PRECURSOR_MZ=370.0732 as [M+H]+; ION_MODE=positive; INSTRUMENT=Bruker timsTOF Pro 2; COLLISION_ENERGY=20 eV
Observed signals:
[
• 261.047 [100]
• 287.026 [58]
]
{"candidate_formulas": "C14H16ClN5O3S (-0.9 ppm), C14H22Cl2NO4P (-1.2 ppm), C13H13F2N7S2 (+4.7 ppm), C11H14ClF6N3O2 (-5.3 ppm), C10H17ClF4N3O3P (+7.3 ppm); 142 CHNOPSFCl formulas within 10 ppm", "formula": "C14H16ClN5O3S", "fragments": "287.026 C11H12ClN2O3S+; 261.047 C10H14ClN2O2S+", "smiles": "c1cccc(Cl)c1S(=O)(=O)N1CCN(C(=O)Nc2cn[nH]c2)CC1"}
